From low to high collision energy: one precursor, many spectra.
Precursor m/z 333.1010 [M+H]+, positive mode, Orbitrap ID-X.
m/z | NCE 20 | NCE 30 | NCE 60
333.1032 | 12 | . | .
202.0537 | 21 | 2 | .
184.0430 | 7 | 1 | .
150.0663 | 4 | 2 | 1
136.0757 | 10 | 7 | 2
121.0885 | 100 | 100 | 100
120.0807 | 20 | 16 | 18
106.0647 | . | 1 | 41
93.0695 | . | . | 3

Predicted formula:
C15H16N4O3S
Enter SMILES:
Cc1ccc(NS(=O)(=O)c2cc3c(=O)n(C)ncn3c2)cc1C
Library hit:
N-(3,4-DIMETHYLPHENYL)-2-METHYL-1-OXO-1H,2H-PYRROLO[1,2-D][1,2,4]TRIAZINE-7-SULFONAMIDE
